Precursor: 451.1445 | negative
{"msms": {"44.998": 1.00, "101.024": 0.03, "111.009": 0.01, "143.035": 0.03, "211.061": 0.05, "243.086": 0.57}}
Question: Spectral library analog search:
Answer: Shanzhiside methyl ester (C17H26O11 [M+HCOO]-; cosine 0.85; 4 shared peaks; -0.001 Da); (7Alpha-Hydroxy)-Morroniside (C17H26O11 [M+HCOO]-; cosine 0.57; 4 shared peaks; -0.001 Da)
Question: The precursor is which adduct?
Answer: [M+HCOO]-
Question: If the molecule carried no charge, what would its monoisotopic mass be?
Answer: 406.1475
Question: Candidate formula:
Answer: C17H26O11
Question: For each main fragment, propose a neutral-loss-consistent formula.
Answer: 243.086 C11H15O6-, 211.061 C10H11O5-, 101.024 C4H5O3-, 44.998 CHO2-
Question: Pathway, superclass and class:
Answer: Terpenoids; Monoterpenoids
Question: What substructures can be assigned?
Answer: ester; alcohol; methoxy; glycoside
Question: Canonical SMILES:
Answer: C1(OC2OC=C(C(=O)OC)C3C(O)C(O)C(C)C23)OC(CO)C(O)C(O)C1O
Question: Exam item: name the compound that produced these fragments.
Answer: 6beta-hydroxyloganin
Question: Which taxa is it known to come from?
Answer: Nyctanthes arbor-tristis, Citharexylum spinosum, Citharexylum fruticosum, Citharexylum flexuosum and others
Question: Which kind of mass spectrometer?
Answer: Orbitrap ID-X
Question: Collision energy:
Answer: NCE 30%
